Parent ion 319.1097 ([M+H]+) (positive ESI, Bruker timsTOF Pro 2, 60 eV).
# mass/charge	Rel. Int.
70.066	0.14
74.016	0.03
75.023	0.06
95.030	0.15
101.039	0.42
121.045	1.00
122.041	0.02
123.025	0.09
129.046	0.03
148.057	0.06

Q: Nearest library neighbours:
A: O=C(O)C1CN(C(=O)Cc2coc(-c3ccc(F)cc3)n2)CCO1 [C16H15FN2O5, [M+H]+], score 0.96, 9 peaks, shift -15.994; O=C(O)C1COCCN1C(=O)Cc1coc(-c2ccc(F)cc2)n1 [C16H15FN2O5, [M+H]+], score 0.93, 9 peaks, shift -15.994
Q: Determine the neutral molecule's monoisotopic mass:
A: 318.1016
Q: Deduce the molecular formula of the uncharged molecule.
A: C16H15FN2O4
Q: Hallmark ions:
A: 70.066 = pyrrolinium (proline/pyrrolidine immonium)
Q: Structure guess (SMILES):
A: O=C(O)C1CCCN1C(=O)Cc1coc(-c2ccc(F)cc2)n1
Q: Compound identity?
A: (2R)-1-{2-[2-(4-fluorophenyl)-1,3-oxazol-4-yl]acetyl}pyrrolidine-2-carboxylic acid
